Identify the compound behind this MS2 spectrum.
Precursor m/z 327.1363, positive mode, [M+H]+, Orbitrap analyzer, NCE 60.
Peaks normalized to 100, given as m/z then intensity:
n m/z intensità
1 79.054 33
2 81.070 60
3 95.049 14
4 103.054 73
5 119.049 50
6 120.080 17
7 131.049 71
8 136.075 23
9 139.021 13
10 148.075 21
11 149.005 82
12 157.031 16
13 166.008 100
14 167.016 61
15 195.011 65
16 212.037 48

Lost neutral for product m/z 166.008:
C7H17N2O2
Assigned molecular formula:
C15H22N2O4S
Predicted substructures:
amide, sulfonamide, benzene ring
Which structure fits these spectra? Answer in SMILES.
Cc1cc(C(=O)NC2CCCOCC2)cc(S(N)(=O)=O)c1C
